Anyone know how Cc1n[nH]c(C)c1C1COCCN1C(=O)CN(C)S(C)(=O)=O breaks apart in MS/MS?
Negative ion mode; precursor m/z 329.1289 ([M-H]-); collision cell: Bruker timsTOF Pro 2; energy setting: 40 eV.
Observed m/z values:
mz,intensity,formula
81.024,2,
96.045,24,C5H6NO-
107.061,16,C6H7N2-
109.078,25,C6H9N2-
122.049,8,C6H6N2O-
137.072,100,C7H9N2O-
Ion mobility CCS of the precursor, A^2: 180.5
